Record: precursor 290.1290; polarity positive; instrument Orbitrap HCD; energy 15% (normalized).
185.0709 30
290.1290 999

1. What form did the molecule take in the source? [M+H]+
2. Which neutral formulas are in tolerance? C18H15N3O (+0.7 ppm), C10H16F5N3O (+1.3 ppm), C8H13F2N9O (+2.1 ppm), C8H21F2N5S2 (+3.7 ppm); 13 CHNOPSFCl formulas within 5 ppm
3. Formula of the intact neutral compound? C18H15N3O
4. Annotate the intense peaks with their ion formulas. 185.0709 C11H9N2O+
5. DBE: 13
6. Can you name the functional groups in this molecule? amide; benzene ring
7. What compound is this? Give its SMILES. O=C(NCc1ccccc1)c1cnnc(-c2ccccc2)c1
